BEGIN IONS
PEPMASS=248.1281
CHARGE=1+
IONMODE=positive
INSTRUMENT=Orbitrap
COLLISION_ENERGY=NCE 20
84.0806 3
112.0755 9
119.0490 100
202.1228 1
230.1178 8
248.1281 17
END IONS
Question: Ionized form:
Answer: [M+H]+
Question: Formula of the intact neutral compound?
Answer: C14H17NO3
Question: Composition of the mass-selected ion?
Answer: C14H18NO3+
Question: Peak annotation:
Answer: 230.1178 C14H16NO2+; 119.0490 C8H7O+; 112.0755 C6H10NO+
Question: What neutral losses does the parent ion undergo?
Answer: H2O (water) to 230.1178
Question: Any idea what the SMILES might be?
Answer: Cc1ccc(C(=O)N2CCCC(C(=O)O)C2)cc1
